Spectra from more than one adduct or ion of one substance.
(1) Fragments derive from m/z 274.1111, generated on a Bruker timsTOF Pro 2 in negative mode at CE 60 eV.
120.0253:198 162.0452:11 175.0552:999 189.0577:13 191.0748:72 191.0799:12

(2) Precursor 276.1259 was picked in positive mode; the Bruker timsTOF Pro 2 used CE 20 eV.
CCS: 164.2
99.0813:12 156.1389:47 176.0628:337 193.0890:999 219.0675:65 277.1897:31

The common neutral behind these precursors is 275.1184 from 274.1111 as [M-H]-, 275.1186 from 276.1259 as [M+H]+.
formula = C13H14FN5O
fragments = from the [M+H]+ precursor, 219.0675 C10H8FN4O+; 193.0890 C9H10FN4+; 176.0628 C9H7FN3+
smiles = O=C(NCc1nc(-c2ccc(F)cc2)n[nH]1)NC1CC1
name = 3-cyclopropyl-1-{[3-(4-fluorophenyl)-1H-1,2,4-triazol-5-yl]methyl}urea
